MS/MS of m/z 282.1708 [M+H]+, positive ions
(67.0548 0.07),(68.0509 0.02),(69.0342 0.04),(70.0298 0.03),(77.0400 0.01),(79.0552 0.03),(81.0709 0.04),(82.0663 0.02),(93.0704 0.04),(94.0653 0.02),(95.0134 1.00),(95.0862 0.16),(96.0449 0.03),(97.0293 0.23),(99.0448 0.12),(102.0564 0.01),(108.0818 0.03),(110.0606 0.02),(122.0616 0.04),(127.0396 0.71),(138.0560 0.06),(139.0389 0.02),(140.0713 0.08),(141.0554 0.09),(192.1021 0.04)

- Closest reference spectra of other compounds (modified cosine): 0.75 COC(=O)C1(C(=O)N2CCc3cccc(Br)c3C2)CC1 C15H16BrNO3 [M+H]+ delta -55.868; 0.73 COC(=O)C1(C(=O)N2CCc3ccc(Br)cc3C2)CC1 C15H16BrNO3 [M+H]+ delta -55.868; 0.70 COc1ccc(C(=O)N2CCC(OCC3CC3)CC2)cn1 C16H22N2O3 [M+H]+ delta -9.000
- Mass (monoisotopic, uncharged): 281.1627
- Molecular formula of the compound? C15H23NO4
- Major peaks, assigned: 141.0554 C7H9O3+, 140.0713 C7H10NO2+, 127.0396 C6H7O3+, 99.0448 C5H7O2+, 97.0293 C5H5O2+, 95.0862 C7H11+, 95.0134 C5H3O2+, 67.0548 C5H7+
- Substructures: ester; amide; methoxy
- Report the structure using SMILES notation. COC(=O)C1(C(=O)N2CCOCC(C3CCC3)C2)CC1
- Instrument: Bruker timsTOF Pro 2
- Which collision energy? 40 eV
- Collision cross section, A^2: 164.8
